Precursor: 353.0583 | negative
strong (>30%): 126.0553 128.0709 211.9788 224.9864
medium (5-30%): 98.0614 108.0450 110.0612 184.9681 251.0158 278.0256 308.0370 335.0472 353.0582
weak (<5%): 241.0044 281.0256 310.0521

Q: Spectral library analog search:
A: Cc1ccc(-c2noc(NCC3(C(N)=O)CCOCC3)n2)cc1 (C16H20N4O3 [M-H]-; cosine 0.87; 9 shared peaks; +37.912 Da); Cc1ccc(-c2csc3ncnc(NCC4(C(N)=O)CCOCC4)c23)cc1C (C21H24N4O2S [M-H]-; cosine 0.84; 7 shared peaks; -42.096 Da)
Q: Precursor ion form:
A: [M-H]-
Q: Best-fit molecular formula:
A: C15H16Cl2N4O2
Q: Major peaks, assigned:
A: 211.9788 C8H4Cl2N3-; 128.0709 C6H10NO2-; 126.0553 C6H8NO2-
Q: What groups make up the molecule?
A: amide; benzene ring; aryl chloride
Q: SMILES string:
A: c1(Cl)cc2nc(NCC3(C(N)=O)CCOCC3)cnc2cc1Cl
Q: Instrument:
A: Bruker timsTOF Pro 2
Q: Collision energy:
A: 40 eV
Q: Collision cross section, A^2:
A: 181.6
